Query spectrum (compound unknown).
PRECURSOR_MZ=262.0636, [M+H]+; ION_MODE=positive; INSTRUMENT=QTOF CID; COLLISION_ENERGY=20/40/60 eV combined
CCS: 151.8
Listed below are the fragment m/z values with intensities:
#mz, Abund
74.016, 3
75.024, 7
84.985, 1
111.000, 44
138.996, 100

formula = C14H12ClNO2
smiles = COc1ccccc1NC(=O)c1ccccc1Cl
